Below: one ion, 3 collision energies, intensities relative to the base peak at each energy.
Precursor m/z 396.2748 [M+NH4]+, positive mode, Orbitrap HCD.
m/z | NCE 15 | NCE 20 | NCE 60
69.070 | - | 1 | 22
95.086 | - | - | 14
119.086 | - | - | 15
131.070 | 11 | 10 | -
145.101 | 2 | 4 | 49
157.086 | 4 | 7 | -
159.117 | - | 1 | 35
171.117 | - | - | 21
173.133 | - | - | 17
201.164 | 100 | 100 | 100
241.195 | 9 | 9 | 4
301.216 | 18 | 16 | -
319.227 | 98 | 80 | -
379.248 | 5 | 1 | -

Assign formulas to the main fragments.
319.227 C20H31O3+; 301.216 C20H29O2+; 201.164 C15H21+; 173.133 C13H17+; 171.117 C13H15+; 159.117 C12H15+; 145.101 C11H13+; 131.070 C6H11O3+
Assigned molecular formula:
C22H34O5
Compound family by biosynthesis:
Terpenoids > Diterpenoids
Give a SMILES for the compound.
CC(=O)OCC1=CCC2C(C)(C)CCCC2(C)C12CCC(C)(CC(=O)O)O2
Identify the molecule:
17-Acetoxygrindelic acid
